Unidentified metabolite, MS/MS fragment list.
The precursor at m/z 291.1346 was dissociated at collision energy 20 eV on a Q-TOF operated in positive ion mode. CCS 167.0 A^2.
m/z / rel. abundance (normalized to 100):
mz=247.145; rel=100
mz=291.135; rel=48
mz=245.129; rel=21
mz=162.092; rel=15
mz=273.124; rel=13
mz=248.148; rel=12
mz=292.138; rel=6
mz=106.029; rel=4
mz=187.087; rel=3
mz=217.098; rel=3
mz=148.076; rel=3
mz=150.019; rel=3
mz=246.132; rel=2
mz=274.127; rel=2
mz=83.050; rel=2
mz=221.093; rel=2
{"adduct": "[M+H]+", "formula": "C15H18N2O4", "smiles": "C1CC(CN(C(=O)c2ccnc(C(=O)O)c2)C2CC2)CO1"}
